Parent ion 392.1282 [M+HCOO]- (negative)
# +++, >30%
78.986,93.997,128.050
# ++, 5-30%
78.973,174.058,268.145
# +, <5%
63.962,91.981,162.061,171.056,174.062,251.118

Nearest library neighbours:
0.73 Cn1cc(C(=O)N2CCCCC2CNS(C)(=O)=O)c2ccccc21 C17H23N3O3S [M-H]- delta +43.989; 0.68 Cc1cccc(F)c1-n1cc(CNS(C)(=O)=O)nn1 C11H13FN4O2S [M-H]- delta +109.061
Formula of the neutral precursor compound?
C17H21N3O3S
Q: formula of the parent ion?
C18H22N3O5S-
What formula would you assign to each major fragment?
128.050 C9H6N-; 93.997 CH4NO2S-; 78.986 CH3O2S-
Best-matching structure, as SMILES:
CS(=O)(=O)N1CCC(CNC(=O)c2ccc3ncccc3c2)CC1
Instrument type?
Bruker timsTOF Pro 2
Energy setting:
60 eV
CCS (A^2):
192.5
